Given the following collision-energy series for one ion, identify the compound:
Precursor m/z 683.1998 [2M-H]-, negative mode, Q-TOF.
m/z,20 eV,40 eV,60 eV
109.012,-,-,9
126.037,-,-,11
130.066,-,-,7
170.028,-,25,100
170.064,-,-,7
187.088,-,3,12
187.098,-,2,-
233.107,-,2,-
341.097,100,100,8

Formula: C18H18N2O3S. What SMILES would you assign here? Cc1cccc2c(CC(=O)NC(CC(=O)O)c3cccs3)c[nH]c12.
